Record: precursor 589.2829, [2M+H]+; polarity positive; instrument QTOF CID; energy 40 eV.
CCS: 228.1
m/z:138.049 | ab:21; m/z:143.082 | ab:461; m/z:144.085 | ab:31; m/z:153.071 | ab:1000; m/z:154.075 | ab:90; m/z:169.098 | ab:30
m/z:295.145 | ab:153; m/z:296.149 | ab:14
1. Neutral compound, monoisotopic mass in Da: 294.1380
2. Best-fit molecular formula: C15H19FN2O3
3. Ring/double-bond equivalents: 7
4. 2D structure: N(C(=O)C1CC(=O)N(C)C1)C(C)c1cc(F)ccc1OC
